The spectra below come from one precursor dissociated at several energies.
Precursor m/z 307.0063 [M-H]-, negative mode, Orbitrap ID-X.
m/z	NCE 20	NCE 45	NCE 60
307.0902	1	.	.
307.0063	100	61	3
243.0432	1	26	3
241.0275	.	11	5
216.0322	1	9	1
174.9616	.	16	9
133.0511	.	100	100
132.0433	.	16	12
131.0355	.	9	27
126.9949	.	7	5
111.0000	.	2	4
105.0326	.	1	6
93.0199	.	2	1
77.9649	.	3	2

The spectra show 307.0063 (C12H8ClN4O2S-) as the strongest signal at low energy, with 133.0511 (C6H5N4-) taking its place at high energy.
{"formula": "C12H9ClN4O2S", "name": "4-CHLORO-N-{[1,2,4]TRIAZOLO[1,5-A]PYRIDIN-8-YL}BENZENE-1-SULFONAMIDE", "smiles": "O=S(=O)(Nc1cccn2ncnc12)c1ccc(Cl)cc1"}
